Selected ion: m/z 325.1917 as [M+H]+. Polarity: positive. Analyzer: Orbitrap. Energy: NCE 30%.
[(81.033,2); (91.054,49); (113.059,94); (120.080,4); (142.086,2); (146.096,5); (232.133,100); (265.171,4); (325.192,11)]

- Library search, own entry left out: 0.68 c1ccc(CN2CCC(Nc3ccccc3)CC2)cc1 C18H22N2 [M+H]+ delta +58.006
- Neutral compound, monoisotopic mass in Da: 324.1838
- State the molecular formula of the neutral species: C20H24N2O2
- Interpreted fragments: 232.133 C14H18NO2+; 113.059 C6H9O2+; 91.054 C7H7+
- Structurally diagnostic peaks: 91.054 = benzyl/tropylium
- Compound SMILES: COC(=O)C1(Nc2ccccc2)CCN(Cc2ccccc2)CC1
